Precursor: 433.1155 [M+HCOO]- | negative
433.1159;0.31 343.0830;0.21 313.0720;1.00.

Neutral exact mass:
388.1158
Possible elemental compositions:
C12H18FN8O4P (+0.1 ppm), C19H18F2N4OS (+0.9 ppm), C20H20O8 (+3.8 ppm), C21H19ClF2N2O (+4.9 ppm); 83 CHNOPSFCl formulas within 5 ppm
Elemental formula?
C20H20O8
Double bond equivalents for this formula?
11
MS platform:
Orbitrap ID-X
Which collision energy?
NCE 20%
